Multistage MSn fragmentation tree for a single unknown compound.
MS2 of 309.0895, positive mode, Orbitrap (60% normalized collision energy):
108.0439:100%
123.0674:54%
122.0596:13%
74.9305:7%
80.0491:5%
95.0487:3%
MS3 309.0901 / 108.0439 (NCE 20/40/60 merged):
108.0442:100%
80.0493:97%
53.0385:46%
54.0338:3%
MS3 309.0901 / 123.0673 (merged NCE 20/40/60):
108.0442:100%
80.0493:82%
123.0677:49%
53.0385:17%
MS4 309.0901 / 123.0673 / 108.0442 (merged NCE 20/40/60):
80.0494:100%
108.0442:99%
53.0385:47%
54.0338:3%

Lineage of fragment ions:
C14H17N2O4S+, minus C8H11NO3S gives C6H6NO+
C14H17N2O4S+, minus C7H8NO3S gives C7H9NO+, minus CH3 gives C6H6NO+
Adduct: [M+H]+
Formula: C14H16N2O4S
Smiles: COc1ccc(NS(=O)(=O)c2cc(N)ccc2OC)cc1
